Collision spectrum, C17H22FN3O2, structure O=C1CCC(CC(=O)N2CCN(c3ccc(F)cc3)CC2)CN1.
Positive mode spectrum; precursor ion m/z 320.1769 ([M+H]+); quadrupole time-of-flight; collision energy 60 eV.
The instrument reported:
95.029(9) (C6H4F+), 96.044(48) (C5H6NO+), 97.065(6) (C6H9O+), 109.045(11) (C7H6F+), 118.066(7) (C8H8N+), 122.040(14) (C7H5FN+), 124.056(7) (C7H7FN+), 136.056(38) (C8H7FN+), 138.072(100) (C8H9FN+), 150.072(11) (C9H9FN+), 179.098(5) (C10H12FN2+), 181.114(13) (C10H14FN2+)
